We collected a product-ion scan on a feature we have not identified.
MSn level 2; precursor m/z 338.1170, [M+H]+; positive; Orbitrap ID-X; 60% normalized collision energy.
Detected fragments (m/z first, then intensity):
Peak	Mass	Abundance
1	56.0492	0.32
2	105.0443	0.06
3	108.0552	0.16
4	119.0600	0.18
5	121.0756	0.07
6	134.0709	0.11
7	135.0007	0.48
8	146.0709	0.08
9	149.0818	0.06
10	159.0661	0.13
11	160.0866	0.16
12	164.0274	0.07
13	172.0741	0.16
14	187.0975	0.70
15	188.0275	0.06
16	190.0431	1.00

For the [M+H]+ case the neutral comes to 338.1170 - 1.0073 = 337.1097 Da.
37 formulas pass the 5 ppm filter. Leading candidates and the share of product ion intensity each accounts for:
C15H17ClFN5O -2.5 ppm, 96%
C16H15N7S -3.7 ppm, 100%
C10H14F3N7O3 -3.9 ppm, 78%
C16H15N7S was retained as the molecular formula: -3.7 ppm, RDBE 13, best fragment agreement.
Product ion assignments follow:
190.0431 C9H8N3S+, loss of C7H8N4
187.0975 C10H11N4+, loss of C6H5N3S
172.0741 C9H8N4+, loss of C7H8N3S
135.0007 C6H3N2S+, loss of C10H13N5
56.0492 C3H6N+, loss of C13H10N6S
Matched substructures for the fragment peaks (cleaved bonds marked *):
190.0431 *C1CN(c2ncnc3ccsc23)C1
187.0975 *CC(C*)Nc1cc(C)nc2ccnn12
135.0007 *c1ncnc2ccsc12
56.0492 *C1CN(*)C1
This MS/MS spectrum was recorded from c1cc2ncnc(N3CC(Nc4cc(C)nc5ccnn45)C3)c2s1, which has the formula C16H15N7S.
